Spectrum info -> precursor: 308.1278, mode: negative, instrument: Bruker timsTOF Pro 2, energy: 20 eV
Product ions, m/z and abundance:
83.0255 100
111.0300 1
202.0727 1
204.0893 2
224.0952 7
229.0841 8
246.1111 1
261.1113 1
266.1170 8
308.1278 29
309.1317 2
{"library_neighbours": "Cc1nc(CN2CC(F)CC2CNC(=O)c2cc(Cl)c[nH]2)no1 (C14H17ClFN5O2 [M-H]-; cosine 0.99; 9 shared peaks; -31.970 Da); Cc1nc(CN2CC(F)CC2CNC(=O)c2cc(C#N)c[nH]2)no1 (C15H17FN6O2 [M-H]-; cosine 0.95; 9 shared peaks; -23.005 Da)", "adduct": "[M-H]-", "formula": "C12H16FN7O2", "fragments": "266.1170 C10H13FN7O-; 224.0952 C9H11FN5O-; 83.0255 C3H3N2O-", "smiles": "Cc1nc(CN2CC(F)CC2CNC(=O)c2c[nH]nn2)no1"}
